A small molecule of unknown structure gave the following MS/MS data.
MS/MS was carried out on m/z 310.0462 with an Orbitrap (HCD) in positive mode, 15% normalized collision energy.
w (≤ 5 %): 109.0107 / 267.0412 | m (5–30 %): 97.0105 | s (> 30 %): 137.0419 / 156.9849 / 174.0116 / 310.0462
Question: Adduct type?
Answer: [M+H]+
Question: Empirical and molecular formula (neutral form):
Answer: C15H13ClFNOS
Question: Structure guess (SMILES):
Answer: O=C(NCC1(c2cccs2)CC1)c1c(F)cccc1Cl
